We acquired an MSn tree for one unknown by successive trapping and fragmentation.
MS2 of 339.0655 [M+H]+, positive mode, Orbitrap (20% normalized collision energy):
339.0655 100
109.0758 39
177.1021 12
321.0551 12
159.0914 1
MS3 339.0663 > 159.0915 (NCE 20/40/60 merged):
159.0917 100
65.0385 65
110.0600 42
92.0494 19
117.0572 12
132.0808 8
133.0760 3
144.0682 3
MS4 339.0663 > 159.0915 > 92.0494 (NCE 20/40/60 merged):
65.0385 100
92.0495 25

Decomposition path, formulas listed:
C16H17Cl2N2O2+ -(C6H6Cl2O2)-> C10H11N2+ -(C4H5N)-> C6H6N+
formula: C16H16Cl2N2O2
smiles: Cc1ccc(NC(=O)CCCOc2ccc(Cl)cc2Cl)nc1
